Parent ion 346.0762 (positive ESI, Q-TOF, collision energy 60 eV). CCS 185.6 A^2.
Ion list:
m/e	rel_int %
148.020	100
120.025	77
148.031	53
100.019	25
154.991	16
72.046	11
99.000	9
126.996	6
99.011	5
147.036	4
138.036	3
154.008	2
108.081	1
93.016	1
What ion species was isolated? [M+H]+. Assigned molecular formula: C17H13ClFN3O2. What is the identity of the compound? 2-chloro-4-(3-cyano-4-fluorobenzamido)-N,N-dimethylbenzamide. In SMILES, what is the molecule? CN(C)C(=O)c1ccc(NC(=O)c2ccc(F)c(C#N)c2)cc1Cl.
